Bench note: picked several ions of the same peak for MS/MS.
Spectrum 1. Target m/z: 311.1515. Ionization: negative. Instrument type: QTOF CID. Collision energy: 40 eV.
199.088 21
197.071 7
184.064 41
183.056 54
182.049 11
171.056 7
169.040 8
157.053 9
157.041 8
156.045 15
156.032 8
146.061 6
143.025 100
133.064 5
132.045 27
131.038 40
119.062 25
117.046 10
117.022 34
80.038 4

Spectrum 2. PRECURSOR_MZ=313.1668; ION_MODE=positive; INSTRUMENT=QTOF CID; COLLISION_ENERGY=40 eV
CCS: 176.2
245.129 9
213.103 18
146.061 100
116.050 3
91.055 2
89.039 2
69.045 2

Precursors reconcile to 312.1588 from 311.1515 as [M-H]-, 312.1595 from 313.1668 as [M+H]+.
Formula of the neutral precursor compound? C17H20N4O2. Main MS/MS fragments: from the [M-H]- precursor, 184.064 C11H8N2O-; 183.056 C11H7N2O-; 143.025 C8H3N2O-; 132.045 C8H6NO-; 119.062 C7H7N2-. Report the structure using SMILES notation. COc1cc(CN2CC(OC)CC2c2ncc[nH]2)ccc1C#N.
